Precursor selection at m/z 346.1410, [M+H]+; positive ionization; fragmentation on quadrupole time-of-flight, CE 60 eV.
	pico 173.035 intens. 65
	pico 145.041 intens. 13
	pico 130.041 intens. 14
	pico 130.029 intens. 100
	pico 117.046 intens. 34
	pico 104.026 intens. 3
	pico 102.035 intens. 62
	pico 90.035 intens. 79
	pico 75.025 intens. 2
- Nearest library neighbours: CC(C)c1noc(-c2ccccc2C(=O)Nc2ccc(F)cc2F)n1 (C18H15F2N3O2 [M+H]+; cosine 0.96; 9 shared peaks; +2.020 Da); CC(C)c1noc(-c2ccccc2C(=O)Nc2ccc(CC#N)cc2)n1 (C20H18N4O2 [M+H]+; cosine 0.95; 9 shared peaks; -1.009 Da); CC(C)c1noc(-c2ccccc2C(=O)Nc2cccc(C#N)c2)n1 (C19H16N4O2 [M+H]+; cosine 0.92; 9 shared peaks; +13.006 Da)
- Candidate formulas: C14H20FN3O6 (+0.3 ppm), C11H25Cl2N5O3 (+0.8 ppm), C15H16FN7O2 (-3.6 ppm), C17H19N3O5 (+3.6 ppm); 61 CHNOPSFCl formulas within 10 ppm
- Formula: C17H19N3O5
- Fragment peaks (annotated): 173.035 C9H5N2O2+; 145.041 C8H5N2O+; 130.029 C8H4NO+; 117.046 C7H5N2+; 102.035 C7H4N+; 90.035 C6H4N+
- Hydrogen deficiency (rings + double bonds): 10
- Assigned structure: c1ccc(C(=O)N2CCOC(C(=O)O)C2)c(-c2nc(C(C)C)no2)c1
- Compound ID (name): 4-{2-[3-(propan-2-yl)-1,2,4-oxadiazol-5-yl]benzoyl}morpholine-2-carboxylic acid
